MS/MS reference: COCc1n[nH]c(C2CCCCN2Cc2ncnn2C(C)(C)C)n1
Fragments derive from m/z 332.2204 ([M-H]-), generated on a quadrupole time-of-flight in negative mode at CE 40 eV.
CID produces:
[picco 97.076 int. 0.07 / picco 125.059 int. 0.03 / picco 138.067 int. 0.06 <C6H8N3O-> / picco 163.100 int. 0.04 <C8H11N4-> / picco 176.107 int. 0.02 / picco 190.109 int. 0.04 / picco 195.125 int. 1.00 <C9H15N4O-> / picco 207.125 int. 0.37 <C10H15N4O-> / picco 244.131 int. 0.03 <C11H14N7-> / picco 276.159 int. 0.07 <C12H18N7O-> / picco 332.220 int. 0.13 <C16H26N7O->]
CCS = 193.7
